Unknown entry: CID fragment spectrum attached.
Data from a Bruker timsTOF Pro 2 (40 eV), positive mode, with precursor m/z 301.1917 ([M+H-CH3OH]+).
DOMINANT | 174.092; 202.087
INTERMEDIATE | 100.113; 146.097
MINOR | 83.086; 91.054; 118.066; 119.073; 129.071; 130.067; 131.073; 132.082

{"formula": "C19H28N2O3", "smiles": "CCC(CC)(CNC(=O)Cc1cccc(N2CCCC2=O)c1)OC", "name": "N-(2-ethyl-2-methoxybutyl)-2-[3-(2-oxopyrrolidin-1-yl)phenyl]acetamide"}
